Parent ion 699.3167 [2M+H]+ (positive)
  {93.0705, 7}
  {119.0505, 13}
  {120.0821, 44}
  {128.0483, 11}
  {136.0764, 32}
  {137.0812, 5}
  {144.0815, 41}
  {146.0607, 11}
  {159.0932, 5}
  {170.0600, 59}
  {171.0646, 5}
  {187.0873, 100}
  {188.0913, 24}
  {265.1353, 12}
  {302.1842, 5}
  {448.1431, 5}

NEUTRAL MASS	349.1539
FORMULA	C19H19N5O2
PRECURSOR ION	C38H39N10O4+
SMILES	Cc1ccccc1C(=O)NC(C)c1ccc(-n2cc(C(N)=O)nn2)cc1
NAME	1-(4-{1-[(2-methylphenyl)formamido]ethyl}phenyl)-1H-1,2,3-triazole-4-carboxamide
INSTRUMENT	Bruker timsTOF Pro 2
COLLISION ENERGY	60 eV
CCS	263.9
